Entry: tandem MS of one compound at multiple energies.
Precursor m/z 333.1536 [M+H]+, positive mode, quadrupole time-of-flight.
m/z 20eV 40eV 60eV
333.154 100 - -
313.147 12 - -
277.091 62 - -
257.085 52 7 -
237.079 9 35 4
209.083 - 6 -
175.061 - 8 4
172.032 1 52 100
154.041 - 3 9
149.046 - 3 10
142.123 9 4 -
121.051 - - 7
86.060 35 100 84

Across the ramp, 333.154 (C14H20F3N4O2+) is the base peak at the low end and 172.032 (C6H4F2N3O+) at the high end.
FRAGMENTS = 313.147 C14H19F2N4O2+; 277.091 C10H12F3N4O2+; 257.085 C10H11F2N4O2+; 237.079 C10H10FN4O2+; 172.032 C6H4F2N3O+; 86.060 C4H8NO+
FORMULA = C14H19F3N4O2
SMILES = Cn1cc(NC(=O)N2CCOCC2CC2CC2)c(C(F)(F)F)n1
